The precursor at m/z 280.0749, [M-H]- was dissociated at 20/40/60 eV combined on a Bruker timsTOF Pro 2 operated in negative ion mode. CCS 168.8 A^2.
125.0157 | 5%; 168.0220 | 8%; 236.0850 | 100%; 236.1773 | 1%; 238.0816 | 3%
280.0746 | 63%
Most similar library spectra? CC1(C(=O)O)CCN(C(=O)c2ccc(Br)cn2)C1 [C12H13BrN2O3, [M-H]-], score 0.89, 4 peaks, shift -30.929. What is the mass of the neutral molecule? 281.0819. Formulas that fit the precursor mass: C14H16ClNO3 (+1.1 ppm), C8H11N9OS (+5.2 ppm), C7H13ClFN7O2 (+6.6 ppm), C13H13F2N3S (+8.4 ppm); 31 CHNOPSFCl formulas within 10 ppm. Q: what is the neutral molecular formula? C14H16ClNO3. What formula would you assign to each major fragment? 236.0850 C13H15ClNO-; 168.0220 C8H7ClNO-; 125.0157 C7H6Cl-. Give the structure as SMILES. Cc1cc(Cl)cc(C(=O)N2CCC(C)(C(=O)O)C2)c1.
